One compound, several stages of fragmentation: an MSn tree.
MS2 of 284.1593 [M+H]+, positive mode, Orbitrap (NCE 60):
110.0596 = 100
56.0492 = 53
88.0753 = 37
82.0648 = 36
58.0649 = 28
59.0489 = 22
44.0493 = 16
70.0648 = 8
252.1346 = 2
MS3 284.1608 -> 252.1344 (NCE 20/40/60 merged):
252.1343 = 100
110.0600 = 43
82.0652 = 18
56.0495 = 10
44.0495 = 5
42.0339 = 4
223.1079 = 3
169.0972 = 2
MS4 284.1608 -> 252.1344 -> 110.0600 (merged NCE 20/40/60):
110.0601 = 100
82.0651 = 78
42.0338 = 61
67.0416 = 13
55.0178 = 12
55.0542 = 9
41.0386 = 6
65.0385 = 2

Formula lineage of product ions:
C13H22N3O4+ -(CH4O)-> C12H18N3O3+ -(C6H10N2O2)-> C6H8NO+
Q: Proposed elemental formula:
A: C13H21N3O4
Q: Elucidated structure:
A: C1C(=O)NCCCN1C(=O)C1CC(=O)N(CCOC)C1
